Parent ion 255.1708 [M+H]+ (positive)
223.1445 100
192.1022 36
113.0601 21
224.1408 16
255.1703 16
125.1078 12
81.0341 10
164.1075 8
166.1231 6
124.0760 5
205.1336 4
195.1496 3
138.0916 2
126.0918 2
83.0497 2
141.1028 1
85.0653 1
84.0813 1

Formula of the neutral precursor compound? C13H22N2O3
Functional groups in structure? amide; methoxy; piperidine
Chemical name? 1-[1-(methoxymethyl)cyclopropanecarbonyl]-N-methylpiperidine-3-carboxamide
What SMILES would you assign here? CNC(=O)C1CCCN(C(=O)C2(COC)CC2)C1
Which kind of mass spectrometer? Bruker timsTOF Pro 2
Energy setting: 20 eV
CCS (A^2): 155.0
